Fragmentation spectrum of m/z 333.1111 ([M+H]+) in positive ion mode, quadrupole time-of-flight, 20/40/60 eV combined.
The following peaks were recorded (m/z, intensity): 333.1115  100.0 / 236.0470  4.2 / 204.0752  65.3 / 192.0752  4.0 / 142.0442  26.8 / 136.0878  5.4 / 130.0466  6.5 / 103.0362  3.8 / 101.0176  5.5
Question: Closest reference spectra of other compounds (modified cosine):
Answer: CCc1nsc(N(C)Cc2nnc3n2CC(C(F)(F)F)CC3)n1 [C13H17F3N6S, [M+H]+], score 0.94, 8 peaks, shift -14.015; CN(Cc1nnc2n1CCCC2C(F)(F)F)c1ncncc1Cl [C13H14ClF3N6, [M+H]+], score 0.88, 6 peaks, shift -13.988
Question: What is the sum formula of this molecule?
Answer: C12H15F3N6S
Question: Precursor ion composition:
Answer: C12H16F3N6S+
Question: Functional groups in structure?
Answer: trifluoromethyl
Question: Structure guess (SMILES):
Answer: Cc1nsc(N(C)Cc2nnc3n2CC(C(F)(F)F)CC3)n1
